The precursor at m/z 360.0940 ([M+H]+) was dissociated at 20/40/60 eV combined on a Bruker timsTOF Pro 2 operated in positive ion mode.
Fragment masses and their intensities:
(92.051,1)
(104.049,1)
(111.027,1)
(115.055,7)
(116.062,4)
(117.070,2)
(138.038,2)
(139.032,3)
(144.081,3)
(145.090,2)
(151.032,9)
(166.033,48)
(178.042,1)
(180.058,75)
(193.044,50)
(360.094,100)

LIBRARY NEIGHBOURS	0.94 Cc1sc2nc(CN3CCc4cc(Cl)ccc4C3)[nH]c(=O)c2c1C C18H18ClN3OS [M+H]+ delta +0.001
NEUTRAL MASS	359.0859
CANDIDATE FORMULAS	C15H19ClFN3O2S (-0.9 ppm), C18H18ClN3OS (+2.3 ppm), C13H18ClF4N3S (+5.9 ppm); 108 CHNOPSFCl formulas within 10 ppm
FORMULA	C18H18ClN3OS
SMILES	Cc1sc2nc(CN3CCc4c(Cl)cccc4C3)[nH]c(=O)c2c1C
NAME	2-[(5-chloro-1,2,3,4-tetrahydroisoquinolin-2-yl)methyl]-5,6-dimethyl-3H,4H-thieno[2,3-d]pyrimidin-4-one
